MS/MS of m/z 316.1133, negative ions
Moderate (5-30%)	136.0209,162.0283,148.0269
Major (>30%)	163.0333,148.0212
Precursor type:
[M-H]-
Exact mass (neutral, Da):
317.1198
Which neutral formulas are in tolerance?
C16H19N3O2S (+2.5 ppm), C12H19N3O7 (-5.4 ppm), C10H22Cl2FN5O (+6.4 ppm), C18H17F2NO2 (-6.8 ppm), C17H20NO3P (+7.9 ppm); 49 CHNOPSFCl formulas within 10 ppm
Which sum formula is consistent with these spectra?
C16H19N3O2S
What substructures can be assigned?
amide, secondary amine, benzene ring, thiazole
Annotated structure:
Cc1ccc2nc(NC(=O)C3NCC34CCOCC4)sc2c1
Instrument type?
Bruker timsTOF Pro 2
Energy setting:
60 eV
CCS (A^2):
178.6
